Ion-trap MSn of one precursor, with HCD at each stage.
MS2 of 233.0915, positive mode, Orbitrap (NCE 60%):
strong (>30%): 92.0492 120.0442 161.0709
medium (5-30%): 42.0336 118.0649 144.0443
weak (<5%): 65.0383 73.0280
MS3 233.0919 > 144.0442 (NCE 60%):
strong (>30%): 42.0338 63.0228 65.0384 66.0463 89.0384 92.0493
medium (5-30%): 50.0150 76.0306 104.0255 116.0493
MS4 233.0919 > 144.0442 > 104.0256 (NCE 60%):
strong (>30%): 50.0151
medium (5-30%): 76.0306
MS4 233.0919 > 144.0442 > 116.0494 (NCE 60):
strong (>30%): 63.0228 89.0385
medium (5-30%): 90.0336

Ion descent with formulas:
C12H13N2O3+ -(C3H7NO2)-> C9H6NO+ -(C2H2N)-> C7H4O+
C12H13N2O3+ -(C3H7NO2)-> C9H6NO+ -(CO)-> C8H6N+
- Precursor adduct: [M+H]+
- MolecularFormula: C12H12N2O3
- Give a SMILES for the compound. c1ccc2nc(C)n(CCC(=O)O)c(=O)c2c1
- Name: 3-(2-METHYL-4-OXO-4H-QUINAZOLIN-3-YL)-PROPIONIC ACID
